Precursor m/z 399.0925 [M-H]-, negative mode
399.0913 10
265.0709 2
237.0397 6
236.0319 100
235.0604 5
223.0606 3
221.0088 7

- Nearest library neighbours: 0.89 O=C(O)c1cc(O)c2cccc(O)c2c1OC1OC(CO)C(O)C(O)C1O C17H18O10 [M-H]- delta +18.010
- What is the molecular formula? C17H20O11
- Calc. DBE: 8
- Predicted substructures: phenol, alcohol, methoxy, glycoside, benzene ring
- Please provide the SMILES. COc1c(OC2OC(CO)C(O)C(O)C2O)c(OC)c2oc(=O)ccc2c1O
- Exam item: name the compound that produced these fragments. 5-Hydroxyisofraxidin 7-beta-D-Glucoside
- MS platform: Orbitrap ID-X
- CE: 20% (normalized)
